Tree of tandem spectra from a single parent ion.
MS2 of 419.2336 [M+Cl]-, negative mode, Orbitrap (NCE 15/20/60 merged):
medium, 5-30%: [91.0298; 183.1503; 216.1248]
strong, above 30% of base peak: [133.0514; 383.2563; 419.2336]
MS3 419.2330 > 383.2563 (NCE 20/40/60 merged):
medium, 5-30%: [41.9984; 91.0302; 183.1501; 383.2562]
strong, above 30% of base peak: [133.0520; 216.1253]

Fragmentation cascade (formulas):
C21H32ClN6O- -(ClH)-> C21H31N6O-
- Predicted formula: C21H32N6O
- Top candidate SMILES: CC(C)CN1CCCC(C(=O)NCC(Nc2ncnn3cccc23)C2CC2)C1
